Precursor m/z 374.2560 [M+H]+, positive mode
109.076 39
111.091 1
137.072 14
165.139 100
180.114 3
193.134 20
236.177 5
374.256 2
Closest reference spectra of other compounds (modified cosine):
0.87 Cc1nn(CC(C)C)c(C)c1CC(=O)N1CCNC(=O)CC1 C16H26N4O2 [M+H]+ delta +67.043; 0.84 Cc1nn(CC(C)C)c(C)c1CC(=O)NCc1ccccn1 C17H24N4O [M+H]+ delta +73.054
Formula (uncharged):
C20H31N5O2
Can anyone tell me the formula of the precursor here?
C20H32N5O2+
For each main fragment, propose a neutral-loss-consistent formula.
193.134 C11H17N2O+; 165.139 C10H17N2+; 109.076 C6H9N2+
Annotated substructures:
amide; pyrazole
Inferred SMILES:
Cc1nn(CC(C)C)c(C)c1CC(=O)NC(C)c1nc(C2CCCC2)no1
MS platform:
Bruker timsTOF Pro 2
Collision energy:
40 eV
CCS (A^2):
201.3
